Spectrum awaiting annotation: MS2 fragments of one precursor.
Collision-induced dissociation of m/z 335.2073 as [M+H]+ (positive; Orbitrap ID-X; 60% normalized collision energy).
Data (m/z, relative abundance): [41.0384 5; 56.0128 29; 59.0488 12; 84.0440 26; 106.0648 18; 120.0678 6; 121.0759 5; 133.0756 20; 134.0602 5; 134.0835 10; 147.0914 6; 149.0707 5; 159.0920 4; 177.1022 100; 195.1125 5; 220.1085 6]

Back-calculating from [M+H]+, 335.2073 - 1.0073 yields a neutral mass of 334.2000 Da.
We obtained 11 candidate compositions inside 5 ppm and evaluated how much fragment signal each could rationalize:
C17H26N4O3 -1.4 ppm, 100%
C11H27N8O2P +1.7 ppm, 45%
C10H23FN10O2 +3.2 ppm, 48%
C10H26N10OS -3.4 ppm, 47%
Fragment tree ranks C17H26N4O3 first (-1.4 ppm, RDBE 7).
Given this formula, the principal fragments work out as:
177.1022 C10H13N2O+, loss of C7H14N2O2
147.0914 C9H11N2+, loss of C8H16N2O3
134.0835 C8H10N2+, loss of C9H17N2O3
133.0756 C8H9N2+, loss of C9H18N2O3
120.0678 C7H8N2+, loss of C10H19N2O3
106.0648 C7H8N+, loss of C10H19N3O3
84.0440 C4H6NO+, loss of C13H21N3O2
59.0488 C3H7O+, loss of C14H20N4O2
56.0128 C2H2NO+, loss of C15H25N3O2
Pretty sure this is C1CN(c2cccc(CNC(=O)N3CC(C)OCC3C)n2)CCO1 - formula checks out as C17H26N4O3.
